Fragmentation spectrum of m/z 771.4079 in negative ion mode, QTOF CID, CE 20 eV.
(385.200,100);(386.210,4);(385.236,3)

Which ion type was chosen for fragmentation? [2M-H]-
Suggest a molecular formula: C19H26N6O3
The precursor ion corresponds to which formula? C38H51N12O6-
For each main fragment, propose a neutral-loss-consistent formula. 385.200 C19H25N6O3-
